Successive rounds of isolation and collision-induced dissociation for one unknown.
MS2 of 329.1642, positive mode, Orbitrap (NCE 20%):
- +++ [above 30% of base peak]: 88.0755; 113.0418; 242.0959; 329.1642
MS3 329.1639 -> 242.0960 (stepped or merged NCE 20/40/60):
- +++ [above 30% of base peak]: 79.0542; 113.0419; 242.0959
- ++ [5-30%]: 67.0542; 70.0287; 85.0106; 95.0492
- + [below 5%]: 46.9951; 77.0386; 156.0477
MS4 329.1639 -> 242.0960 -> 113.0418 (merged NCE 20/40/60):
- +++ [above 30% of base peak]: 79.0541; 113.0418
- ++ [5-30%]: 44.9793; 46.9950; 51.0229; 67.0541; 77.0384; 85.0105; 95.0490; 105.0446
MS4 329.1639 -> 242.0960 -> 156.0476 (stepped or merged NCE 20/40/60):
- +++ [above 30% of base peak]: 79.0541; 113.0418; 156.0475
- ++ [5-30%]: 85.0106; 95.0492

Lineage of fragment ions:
C14H25N4O3S+ -(C4H9NO)-> C10H16N3O2S+ -(C4H7N3O2)-> C6H9S+
C14H25N4O3S+ -(C4H9NO)-> C10H16N3O2S+ -(C3H6N2O)-> C7H10NOS+
{"adduct": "[M+H]+", "formula": "C14H24N4O3S", "smiles": "O=C1NCCN1C(=O)NCC1(N2CCOCC2)CCSCC1"}
